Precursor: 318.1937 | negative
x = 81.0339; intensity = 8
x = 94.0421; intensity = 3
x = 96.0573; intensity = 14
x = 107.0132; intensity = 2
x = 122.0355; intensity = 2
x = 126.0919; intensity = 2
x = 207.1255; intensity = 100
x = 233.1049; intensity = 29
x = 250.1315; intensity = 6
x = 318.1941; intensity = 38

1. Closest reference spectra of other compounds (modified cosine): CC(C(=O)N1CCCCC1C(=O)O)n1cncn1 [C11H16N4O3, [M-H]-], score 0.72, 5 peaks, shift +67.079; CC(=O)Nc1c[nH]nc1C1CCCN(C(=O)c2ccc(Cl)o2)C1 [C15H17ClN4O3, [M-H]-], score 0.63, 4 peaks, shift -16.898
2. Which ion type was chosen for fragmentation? [M-H]-
3. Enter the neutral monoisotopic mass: 319.2008
4. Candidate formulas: C16H25N5O2 (+0.5 ppm), C11H26ClN9 (+3.2 ppm), C11H25F4N5O (+4.6 ppm), C16H30FNO2S (+8.9 ppm); 10 CHNOPSFCl formulas within 10 ppm
5. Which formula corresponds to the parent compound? C16H25N5O2
6. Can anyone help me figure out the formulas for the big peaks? 250.1315 C11H16N5O2-, 233.1049 C11H13N4O2-, 207.1255 C10H15N4O-, 96.0573 C4H6N3-, 81.0339 C5H5O-
7. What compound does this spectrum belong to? N-cyclopentyl-2-(4-{[(3-methylbut-2-en-1-yl)carbamoyl]amino}-1H-pyrazol-1-yl)acetamide
8. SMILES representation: CC(C)=CCNC(=O)Nc1cnn(CC(=O)NC2CCCC2)c1
9. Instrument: Bruker timsTOF Pro 2
10. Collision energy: 20/40/60 eV combined
11. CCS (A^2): 184.4
